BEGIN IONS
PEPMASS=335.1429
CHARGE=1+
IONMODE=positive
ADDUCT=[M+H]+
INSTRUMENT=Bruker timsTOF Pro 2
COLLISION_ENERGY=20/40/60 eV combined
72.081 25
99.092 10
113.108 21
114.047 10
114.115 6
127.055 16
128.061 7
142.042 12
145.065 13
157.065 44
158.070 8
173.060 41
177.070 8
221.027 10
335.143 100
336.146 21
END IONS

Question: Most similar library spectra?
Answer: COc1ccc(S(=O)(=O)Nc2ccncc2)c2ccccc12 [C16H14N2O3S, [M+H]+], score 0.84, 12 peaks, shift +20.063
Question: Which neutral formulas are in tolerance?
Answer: C17H22N2O3S (+1.5 ppm), C11H23N6O2PS (+4.6 ppm), C15H21F3N2OS (+8.8 ppm); 61 CHNOPSFCl formulas within 10 ppm
Question: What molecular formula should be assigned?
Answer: C17H22N2O3S
Question: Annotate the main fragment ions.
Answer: 221.027 C11H9O3S+; 157.065 C11H9O+; 145.065 C10H9O+; 142.042 C10H6O+; 127.055 C10H7+; 113.108 C6H13N2+; 99.092 C5H11N2+; 72.081 C4H10N+
Question: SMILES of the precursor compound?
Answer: CCN1CCN(S(=O)(=O)c2ccc(OC)c3ccccc23)CC1
